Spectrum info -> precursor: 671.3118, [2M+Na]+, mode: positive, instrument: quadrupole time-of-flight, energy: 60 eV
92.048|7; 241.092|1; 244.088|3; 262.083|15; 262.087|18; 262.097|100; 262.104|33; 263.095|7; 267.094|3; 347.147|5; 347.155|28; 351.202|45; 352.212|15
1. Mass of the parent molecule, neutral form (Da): 324.1620
2. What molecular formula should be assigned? C15H24N4O2S
3. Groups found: amide, urea, pyrrolidine, thiazole
4. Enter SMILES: CC(C)NC(=O)N1CCCC1C(=O)Nc1ncc(C(C)C)s1
